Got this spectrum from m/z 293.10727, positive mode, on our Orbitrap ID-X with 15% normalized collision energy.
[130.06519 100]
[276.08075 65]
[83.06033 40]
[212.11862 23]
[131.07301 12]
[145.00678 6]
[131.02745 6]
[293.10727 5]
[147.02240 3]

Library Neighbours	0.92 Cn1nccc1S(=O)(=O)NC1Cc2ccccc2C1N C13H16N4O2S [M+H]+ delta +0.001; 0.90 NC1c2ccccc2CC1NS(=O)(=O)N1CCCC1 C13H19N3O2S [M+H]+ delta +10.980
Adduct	[M+H]+
Candidate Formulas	C8H19F2N2O5P (+0.1 ppm), C14H22Cl2O2 (+1.1 ppm), C7H15F3N4O5 (+1.8 ppm), C13H16N4O2S (+2.0 ppm), C11H18FN2O4P (+4.0 ppm); 20 CHNOPSFCl formulas within 5 ppm
Formula	C13H16N4O2S
Neutral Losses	H3N (ammonia) to 276.08075
Smiles	Cn1cnc(S(=O)(=O)NC2Cc3ccccc3C2N)c1
